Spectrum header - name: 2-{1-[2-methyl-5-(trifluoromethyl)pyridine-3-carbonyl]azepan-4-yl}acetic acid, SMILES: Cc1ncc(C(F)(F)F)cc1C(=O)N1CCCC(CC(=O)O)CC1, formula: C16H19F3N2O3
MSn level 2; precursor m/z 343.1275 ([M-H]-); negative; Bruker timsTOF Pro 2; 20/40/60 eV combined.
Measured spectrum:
strong (>30%): 160.0377 299.1382 343.1280
medium (5-30%): 192.0664 261.1042 285.1043 323.1189
